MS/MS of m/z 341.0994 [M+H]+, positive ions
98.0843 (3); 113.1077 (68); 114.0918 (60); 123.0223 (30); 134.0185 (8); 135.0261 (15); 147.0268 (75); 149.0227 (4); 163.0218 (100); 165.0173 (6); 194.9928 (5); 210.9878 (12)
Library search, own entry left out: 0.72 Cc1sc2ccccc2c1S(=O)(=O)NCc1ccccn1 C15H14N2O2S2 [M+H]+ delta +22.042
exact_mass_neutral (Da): 340.0915
Write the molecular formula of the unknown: C15H20N2O3S2
Sum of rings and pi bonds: 7
Structural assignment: Cc1sc2ccccc2c1S(=O)(=O)NCCNC(=O)C(C)C
Compound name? 2-methyl-N-[2-(2-methyl-1-benzothiophene-3-sulfonamido)ethyl]propanamide
Instrument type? Bruker timsTOF Pro 2
CE: 40 eV
Collision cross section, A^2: 177.2
